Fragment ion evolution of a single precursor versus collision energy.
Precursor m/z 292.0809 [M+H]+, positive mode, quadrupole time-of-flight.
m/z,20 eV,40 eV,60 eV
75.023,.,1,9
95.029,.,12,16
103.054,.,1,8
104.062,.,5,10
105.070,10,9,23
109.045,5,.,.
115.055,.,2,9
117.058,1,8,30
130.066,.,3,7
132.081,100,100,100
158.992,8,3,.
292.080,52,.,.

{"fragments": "132.081 C9H10N+; 117.058 C8H7N+; 105.070 C8H9+; 104.062 C8H8+; 95.029 C6H4F+", "formula": "C15H14FNO2S", "smiles": "O=S(=O)(c1ccccc1F)N1CCc2ccccc2C1", "name": "2-(2-fluorobenzenesulfonyl)-1,2,3,4-tetrahydroisoquinoline"}
